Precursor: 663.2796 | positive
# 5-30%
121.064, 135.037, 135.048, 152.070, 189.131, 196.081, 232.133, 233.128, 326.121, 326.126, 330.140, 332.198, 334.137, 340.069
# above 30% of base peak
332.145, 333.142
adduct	[2M+H]+
formula	C17H21N3O2S
name	N-{[1-(2-methoxyphenyl)cyclopentyl]methyl}-4-methyl-1,2,3-thiadiazole-5-carboxamide
smiles	COc1ccccc1C1(CNC(=O)c2snnc2C)CCCC1
instrument	Bruker timsTOF Pro 2
collision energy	40 eV
